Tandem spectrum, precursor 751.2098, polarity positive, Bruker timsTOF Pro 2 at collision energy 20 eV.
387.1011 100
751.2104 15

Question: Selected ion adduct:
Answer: [2M+Na]+
Question: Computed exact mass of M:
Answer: 364.1106
Question: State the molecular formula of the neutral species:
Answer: C18H16N6OS
